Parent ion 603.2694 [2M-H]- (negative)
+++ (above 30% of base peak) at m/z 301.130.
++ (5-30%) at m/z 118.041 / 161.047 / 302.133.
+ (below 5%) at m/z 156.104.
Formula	C15H18N4O3
Fragments	301.130 C15H17N4O3-, 161.047 C7H5N4O-, 118.041 C6H4N3-
Rdbe	9
Smiles	CC1(NC(=O)c2cnn3cccnc23)CCCCC1C(=O)O
Instrument	Bruker timsTOF Pro 2
Collision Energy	60 eV
Ccs	230.8
